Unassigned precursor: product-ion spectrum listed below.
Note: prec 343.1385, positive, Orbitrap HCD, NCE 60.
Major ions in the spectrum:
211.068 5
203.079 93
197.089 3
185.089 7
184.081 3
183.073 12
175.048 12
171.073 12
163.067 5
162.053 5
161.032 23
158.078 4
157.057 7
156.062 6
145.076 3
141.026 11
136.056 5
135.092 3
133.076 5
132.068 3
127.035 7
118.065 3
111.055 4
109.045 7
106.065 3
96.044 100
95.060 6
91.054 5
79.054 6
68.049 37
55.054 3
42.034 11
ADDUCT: [M+H]+
FORMULA: C15H17F3N4O2
NAME: N-[(3-methyl-1,2-oxazol-5-yl)methyl]-2-[3-(trifluoromethyl)-4,5,6,7-tetrahydro-1H-indazol-1-yl]acetamide
SMILES: Cc1cc(CNC(=O)Cn2nc(C(F)(F)F)c3c2CCCC3)on1
